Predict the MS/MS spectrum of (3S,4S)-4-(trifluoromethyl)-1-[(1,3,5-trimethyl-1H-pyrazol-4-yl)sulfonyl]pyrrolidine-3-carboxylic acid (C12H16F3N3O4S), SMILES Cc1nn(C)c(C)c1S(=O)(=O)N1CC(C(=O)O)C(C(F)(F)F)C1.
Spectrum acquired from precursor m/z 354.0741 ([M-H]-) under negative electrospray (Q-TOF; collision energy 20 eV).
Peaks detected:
109.027 = 4 C4H4F3-, 133.011 = 6 C5H3F2O2-, 173.039 = 7 C6H9N2O2S-, 188.050 = 16 C6H10N3O2S-, 200.050 = 52 C7H10N3O2S-, 220.056 = 5, 250.065 = 3 C11H12N3O2S-, 270.072 = 7 C11H13FN3O2S-, 290.079 = 6, 310.084 = 91 C11H15F3N3O2S-, 334.069 = 4 C12H14F2N3O4S-, 354.074 = 100 C12H15F3N3O4S-
CCS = 164.8
